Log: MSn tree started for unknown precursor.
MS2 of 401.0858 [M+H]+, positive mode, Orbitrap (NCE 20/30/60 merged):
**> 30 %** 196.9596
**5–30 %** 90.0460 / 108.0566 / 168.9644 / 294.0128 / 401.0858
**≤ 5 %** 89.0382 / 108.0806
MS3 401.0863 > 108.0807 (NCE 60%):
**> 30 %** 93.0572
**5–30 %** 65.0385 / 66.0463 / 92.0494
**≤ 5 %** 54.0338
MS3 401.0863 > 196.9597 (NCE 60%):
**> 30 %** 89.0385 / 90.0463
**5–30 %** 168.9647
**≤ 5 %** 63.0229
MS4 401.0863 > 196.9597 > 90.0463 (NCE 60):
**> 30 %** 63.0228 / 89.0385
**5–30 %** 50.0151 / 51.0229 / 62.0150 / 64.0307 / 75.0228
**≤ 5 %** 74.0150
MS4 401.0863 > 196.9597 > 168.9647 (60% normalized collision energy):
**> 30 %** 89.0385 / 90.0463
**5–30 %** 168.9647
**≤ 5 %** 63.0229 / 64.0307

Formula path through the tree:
C20H22BrN2O2+ -(C13H12BrNO2)-> C7H10N+
C20H22BrN2O2+ -(C12H16N2O)-> C8H6BrO+ -(CBrO)-> C7H6+
C20H22BrN2O2+ -(C12H16N2O)-> C8H6BrO+ -(CO)-> C7H6Br+
{"formula": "C20H21BrN2O2", "smiles": "Cc1ccc(Br)c(C(=O)N2CCC(C(=O)N(C)c3ccccc3)C2)c1"}
